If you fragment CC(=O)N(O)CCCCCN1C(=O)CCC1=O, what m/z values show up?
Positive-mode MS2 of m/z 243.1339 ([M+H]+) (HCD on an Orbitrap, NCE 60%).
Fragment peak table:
m/z	intensity
100.0391	1000
72.0441	508
84.0805	446
84.0441	414
56.0493	291
67.0540	158
69.0696	143
55.0177	131
41.0385	118
44.0130	116
120.0806	105
112.0391	97
